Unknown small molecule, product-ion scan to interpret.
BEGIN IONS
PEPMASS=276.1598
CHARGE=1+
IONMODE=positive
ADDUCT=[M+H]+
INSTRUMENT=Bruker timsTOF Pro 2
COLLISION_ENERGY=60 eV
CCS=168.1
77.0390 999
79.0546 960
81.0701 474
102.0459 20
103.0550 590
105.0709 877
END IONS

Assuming [M+H]+, what neutral mass results? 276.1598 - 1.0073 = 275.1525 Da.
formula_candidates=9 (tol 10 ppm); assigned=C16H21NO3; error=+1.4 ppm; rdbe=7
With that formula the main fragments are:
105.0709 C8H9+, loss of C8H13NO3
103.0550 C8H7+, loss of C8H15NO3
81.0701 C6H9+, loss of C10H13NO3
79.0546 C6H7+, loss of C10H15NO3
77.0390 C6H5+, loss of C10H17NO3; phenyl
The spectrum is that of (1r,4r)-4-[(2-phenylethyl)carbamoyl]cyclohexane-1-carboxylic acid, C16H21NO3, SMILES O=C(O)C1CCC(C(=O)NCCc2ccccc2)CC1.
